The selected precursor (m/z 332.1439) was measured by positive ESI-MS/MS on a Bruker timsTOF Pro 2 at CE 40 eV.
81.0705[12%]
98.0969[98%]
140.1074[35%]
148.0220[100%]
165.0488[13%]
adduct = [M+H]+
candidate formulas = C22H18FNO (-1.9 ppm), C11H20F3N3O5 (+3.4 ppm), C17H21N3O2S (+3.6 ppm); 52 CHNOPSFCl formulas within 10 ppm
formula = C17H21N3O2S
fragments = 165.0488 C8H9N2S+, 148.0220 C8H6NS+, 140.1074 C8H14NO+, 98.0969 C6H12N+, 81.0705 C6H9+
smiles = CC(=O)NC(C(=O)NCc1nc2ccccc2s1)C1CCCC1
